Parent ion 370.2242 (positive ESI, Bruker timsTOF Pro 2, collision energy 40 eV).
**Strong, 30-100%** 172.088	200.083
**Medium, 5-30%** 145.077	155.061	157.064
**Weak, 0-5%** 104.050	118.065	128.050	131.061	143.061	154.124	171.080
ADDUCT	[M+H]+
FORMULA	C20H27N5O2
SMILES	CC1C(N2CCOCC2)CCN1C(=O)c1cccc(Nc2cnn(C)c2)c1
